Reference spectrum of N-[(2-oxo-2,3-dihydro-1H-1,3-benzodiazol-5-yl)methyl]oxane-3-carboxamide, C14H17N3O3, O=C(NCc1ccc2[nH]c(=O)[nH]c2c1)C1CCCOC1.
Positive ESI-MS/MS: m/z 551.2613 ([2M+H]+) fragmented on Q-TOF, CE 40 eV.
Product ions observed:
85.064	11 C5H9O+
130.086	17 C6H12NO2+
147.055	100 C8H7N2O+
148.052	9
276.136	70 C14H18N3O3+
Collision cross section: 278.4
